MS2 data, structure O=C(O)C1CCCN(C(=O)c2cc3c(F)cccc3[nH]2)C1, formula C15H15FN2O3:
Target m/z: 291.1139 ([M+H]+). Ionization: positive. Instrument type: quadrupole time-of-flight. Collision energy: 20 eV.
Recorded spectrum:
m/e | I
:--- | :---
84.0819 | 10
112.0764 | 24
128.0715 | 13
130.0871 | 100
156.0665 | 16
162.0358 | 72
245.1094 | 10
273.1040 | 33
291.1152 | 47
